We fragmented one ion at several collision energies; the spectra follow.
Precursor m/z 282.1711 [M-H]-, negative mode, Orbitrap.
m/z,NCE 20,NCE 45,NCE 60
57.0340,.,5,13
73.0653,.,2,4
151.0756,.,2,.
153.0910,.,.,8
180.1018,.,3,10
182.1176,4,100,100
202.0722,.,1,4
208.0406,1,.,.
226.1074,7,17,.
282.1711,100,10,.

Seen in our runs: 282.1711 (C15H24NO4-) tops the low-energy scan, 182.1176 (C10H16NO2-) tops the high-energy scan.
Fragments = 226.1074 C11H16NO4-; 182.1176 C10H16NO2-; 57.0340 C3H5O-
Formula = C15H25NO4
Smiles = CC(C)(C)OC(=O)N1CC2(CCC(CC(=O)O)CC2)C1
